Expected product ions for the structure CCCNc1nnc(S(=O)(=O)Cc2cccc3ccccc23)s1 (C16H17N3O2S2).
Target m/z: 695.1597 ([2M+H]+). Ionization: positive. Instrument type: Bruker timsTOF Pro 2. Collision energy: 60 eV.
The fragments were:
141.070 | 100; 284.122 | 35; 156.059 | 19
CCS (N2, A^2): 245.3
